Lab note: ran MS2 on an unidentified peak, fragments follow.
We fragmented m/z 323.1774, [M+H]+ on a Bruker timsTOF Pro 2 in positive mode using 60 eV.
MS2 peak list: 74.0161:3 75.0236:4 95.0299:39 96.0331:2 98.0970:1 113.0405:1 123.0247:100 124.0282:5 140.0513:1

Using [M+H]+, the arithmetic 323.1774 - 1.0073 gives 322.1701 Da for M.
Elemental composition C17H23FN2O3 (+2.6 ppm, RDBE 7), picked from 30 formulas within 10 ppm.
My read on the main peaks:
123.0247 C7H4FO+, loss of C10H20N2O2
95.0299 C6H4F+, loss of C11H20N2O3
Fragments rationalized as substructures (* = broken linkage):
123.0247 *C(=O)c1ccc(F)cc1
95.0299 *c1ccc(F)cc1
Solution: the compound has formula C17H23FN2O3 and SMILES COC1(C)CCN(C(=O)CCNC(=O)c2ccc(F)cc2)CC1.
